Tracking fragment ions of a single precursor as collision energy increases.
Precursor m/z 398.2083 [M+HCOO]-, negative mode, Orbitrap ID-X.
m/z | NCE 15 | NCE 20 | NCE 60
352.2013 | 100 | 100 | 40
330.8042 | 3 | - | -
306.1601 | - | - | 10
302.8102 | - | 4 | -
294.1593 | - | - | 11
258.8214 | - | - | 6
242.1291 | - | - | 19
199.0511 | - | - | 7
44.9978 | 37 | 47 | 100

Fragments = 352.2013 C21H26N3O2-, 242.1291 C14H16N3O-
Formula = C21H27N3O2
Smiles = Cc1cc(N2CCOCC2)nc2ccc(NC(=O)C3CCCCC3)cc12
